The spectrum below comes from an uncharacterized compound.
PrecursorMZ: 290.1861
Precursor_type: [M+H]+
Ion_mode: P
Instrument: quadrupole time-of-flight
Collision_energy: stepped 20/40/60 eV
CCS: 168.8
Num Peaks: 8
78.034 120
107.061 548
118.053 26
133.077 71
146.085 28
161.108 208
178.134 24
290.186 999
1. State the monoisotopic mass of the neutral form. 289.1790
2. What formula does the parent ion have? C16H24N3O2+
3. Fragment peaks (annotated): 161.108 C10H13N2+, 107.061 C6H7N2+, 78.034 C5H4N+
4. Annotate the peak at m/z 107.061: C6H7N2+
5. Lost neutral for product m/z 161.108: C6H11NO2
6. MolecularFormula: C16H23N3O2
7. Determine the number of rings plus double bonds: 7
8. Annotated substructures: amide, aniline nitrogen, pyridine, piperidine
9. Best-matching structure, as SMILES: O=C(NC1CCN(c2ccccn2)CC1)C1CCCOC1
